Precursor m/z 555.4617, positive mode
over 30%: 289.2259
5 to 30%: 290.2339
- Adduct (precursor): [2M+Na]+
- Determine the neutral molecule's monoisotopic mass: 266.2358
- Composition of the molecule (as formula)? C16H30N2O
- Which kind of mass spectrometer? Bruker timsTOF Pro 2
- CE: 20/40/60 eV combined
- Collision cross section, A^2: 258.8
